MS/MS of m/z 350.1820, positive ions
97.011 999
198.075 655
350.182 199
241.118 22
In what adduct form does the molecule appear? [M+H]+
Possible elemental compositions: C17H24FN5S (+3.1 ppm), C19H22F3N3 (-5.3 ppm), C17H21F2N5O (+9.5 ppm); 32 CHNOPSFCl formulas within 10 ppm
Suggest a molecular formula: C17H24FN5S
Unsaturation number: 8
Which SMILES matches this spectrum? CN(Cc1nc(C2CC2)n[nH]1)CC1CC(F)CN1Cc1cccs1
MS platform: Bruker timsTOF Pro 2
Which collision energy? stepped 20/40/60 eV
Collision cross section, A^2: 176.1
